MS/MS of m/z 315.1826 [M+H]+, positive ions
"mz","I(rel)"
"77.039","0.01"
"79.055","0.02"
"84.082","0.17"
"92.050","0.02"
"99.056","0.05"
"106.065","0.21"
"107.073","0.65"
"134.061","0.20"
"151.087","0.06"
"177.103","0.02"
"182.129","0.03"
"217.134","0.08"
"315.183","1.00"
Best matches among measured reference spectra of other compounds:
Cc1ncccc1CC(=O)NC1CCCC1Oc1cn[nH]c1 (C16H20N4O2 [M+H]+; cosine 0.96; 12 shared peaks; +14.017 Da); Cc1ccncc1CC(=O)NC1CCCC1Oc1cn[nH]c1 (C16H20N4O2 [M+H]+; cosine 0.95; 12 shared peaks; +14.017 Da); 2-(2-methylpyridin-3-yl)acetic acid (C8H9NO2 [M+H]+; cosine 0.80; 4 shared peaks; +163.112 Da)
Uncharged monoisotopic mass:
314.1743
Give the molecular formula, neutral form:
C17H22N4O2
Assigned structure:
Cc1ncccc1CC(=O)NC1CCCC1Oc1cnn(C)c1
Which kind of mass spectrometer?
Bruker timsTOF Pro 2
Which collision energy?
stepped 20/40/60 eV
Collision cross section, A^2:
173.9
